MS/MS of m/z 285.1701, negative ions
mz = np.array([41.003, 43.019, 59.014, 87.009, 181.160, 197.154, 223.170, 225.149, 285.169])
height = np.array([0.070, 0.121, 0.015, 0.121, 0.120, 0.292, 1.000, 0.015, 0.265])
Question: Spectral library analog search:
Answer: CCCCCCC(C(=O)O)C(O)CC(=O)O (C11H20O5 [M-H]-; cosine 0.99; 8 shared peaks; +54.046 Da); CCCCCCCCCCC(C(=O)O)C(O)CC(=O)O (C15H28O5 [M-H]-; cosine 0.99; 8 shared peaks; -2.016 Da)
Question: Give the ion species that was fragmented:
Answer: [M-H]-
Question: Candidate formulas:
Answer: C9H19FN10 (-1.5 ppm), C15H26O5 (-2.3 ppm), C11H22F4N4 (-2.4 ppm), C16H27FOS (+2.5 ppm), C8H23FN6O4 (+3.1 ppm)
Question: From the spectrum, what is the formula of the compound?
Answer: C15H26O5
Question: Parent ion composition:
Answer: C15H25O5-
Question: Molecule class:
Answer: Fatty acids and conjugates
Question: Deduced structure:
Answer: C(C(=O)O)C(O)C(CCCC=CCCCCC)C(=O)O
Question: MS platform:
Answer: Orbitrap ID-X, MSn scans merged into one pseudo-MS2
Question: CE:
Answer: NCE 20/30/40/60 merged
